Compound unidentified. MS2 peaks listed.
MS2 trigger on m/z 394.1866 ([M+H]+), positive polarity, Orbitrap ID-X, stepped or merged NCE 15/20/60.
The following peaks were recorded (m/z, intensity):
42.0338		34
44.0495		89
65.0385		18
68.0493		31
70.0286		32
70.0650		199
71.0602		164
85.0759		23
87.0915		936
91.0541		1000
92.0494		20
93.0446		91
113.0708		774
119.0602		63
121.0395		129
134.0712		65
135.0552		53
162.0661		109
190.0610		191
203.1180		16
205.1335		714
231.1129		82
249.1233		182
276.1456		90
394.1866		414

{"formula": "C21H23N5O3", "smiles": "c1(NC(=O)N2CCN(C(=O)Cc3ccccc3)CC2)cn(C)nc1-c1ccco1"}
